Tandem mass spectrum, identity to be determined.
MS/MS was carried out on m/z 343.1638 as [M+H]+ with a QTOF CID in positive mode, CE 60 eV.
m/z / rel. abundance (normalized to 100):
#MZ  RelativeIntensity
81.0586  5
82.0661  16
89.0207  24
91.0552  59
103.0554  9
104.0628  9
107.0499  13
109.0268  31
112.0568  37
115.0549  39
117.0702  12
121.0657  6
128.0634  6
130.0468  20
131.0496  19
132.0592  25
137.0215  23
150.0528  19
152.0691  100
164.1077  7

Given [M+H]+, one obtains M = 343.1638 - 1.0073 = 342.1565 Da.
Elemental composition C17H21F3N2O2 (+3.0 ppm, RDBE 7), picked from 54 formulas within 10 ppm.
Fragments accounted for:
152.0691 C6H9F3N+, loss of C11H13NO2
137.0215 C5H4F3O+, loss of C12H18N2O
130.0468 C6H6F2N+, loss of C11H16FNO2
109.0268 C4H4F3+, loss of C13H18N2O2
89.0207 C4H3F2+, loss of C13H19FN2O2
Match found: C17H21F3N2O2 / COc1cccc(C2(NC(=O)C3CN(C)CC3C(F)(F)F)CC2)c1
